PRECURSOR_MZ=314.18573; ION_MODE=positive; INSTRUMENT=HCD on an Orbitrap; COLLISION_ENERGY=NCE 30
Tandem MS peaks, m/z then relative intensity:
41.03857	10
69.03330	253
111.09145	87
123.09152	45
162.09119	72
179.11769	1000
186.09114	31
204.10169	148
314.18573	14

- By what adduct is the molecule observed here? [M+H]+
- Neutral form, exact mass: 313.1790
- MolecularFormula: C18H23N3O2
- Elucidated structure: CC(=O)c1ccc(NC(=O)C(C)Cn2nc(C)c(C)c2C)cc1
